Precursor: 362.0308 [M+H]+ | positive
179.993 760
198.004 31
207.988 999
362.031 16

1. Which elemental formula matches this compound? C17H12FNO3S2
2. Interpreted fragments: 207.988 C9H6NOS2+; 198.004 C8H8NOS2+; 179.993 C8H6NS2+
3. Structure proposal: O=C(CSc1nc2ccccc2s1)OCC(=O)c1ccc(F)cc1
4. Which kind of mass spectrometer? Orbitrap ID-X
5. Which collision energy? NCE 30%
